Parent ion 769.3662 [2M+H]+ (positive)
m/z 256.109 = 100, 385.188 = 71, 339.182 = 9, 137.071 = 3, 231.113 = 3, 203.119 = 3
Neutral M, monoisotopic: 384.1798
Empirical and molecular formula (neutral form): C20H24N4O4
Major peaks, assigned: 339.182 C19H23N4O2+, 256.109 C14H14N3O2+, 137.071 C7H9N2O+
Substructures: carboxylic acid; amide; benzene ring; piperidine; pyrazole
Connectivity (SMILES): n1(C(C)C)ccc(C(=O)Nc2cccc(C(=O)N3CCCCC3C(=O)O)c2)n1
Instrument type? Bruker timsTOF Pro 2
CE: 20/40/60 eV combined
CCS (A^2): 276.6
